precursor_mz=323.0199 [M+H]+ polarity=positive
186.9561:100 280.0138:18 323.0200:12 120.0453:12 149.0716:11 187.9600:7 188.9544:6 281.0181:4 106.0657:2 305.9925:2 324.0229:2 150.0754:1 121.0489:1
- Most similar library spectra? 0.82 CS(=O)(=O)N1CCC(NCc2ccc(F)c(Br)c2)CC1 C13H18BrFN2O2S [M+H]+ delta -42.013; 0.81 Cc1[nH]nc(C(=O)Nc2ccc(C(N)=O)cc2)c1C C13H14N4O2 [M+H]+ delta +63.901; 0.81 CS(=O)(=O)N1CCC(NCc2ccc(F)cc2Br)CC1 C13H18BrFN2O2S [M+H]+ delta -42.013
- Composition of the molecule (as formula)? C14H12BrFN2O
- Functional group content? amide; aniline nitrogen; benzene ring; aryl fluoride; aryl bromide
- Canonical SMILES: NC(=O)c1cccc(NCc2c(F)cccc2Br)c1
- Instrument: Bruker timsTOF Pro 2
- Energy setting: 20 eV
- Collision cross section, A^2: 161.9
